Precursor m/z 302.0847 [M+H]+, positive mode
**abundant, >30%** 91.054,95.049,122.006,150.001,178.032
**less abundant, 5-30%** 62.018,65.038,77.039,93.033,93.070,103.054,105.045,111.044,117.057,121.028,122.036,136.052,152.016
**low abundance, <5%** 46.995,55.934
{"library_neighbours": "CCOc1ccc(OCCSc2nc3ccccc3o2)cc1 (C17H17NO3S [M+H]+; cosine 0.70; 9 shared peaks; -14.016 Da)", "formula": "C16H15NO3S", "smiles": "COc1ccccc1OCCSc1nc2ccccc2o1", "instrument": "Orbitrap ID-X", "collision_energy": "NCE 60%"}
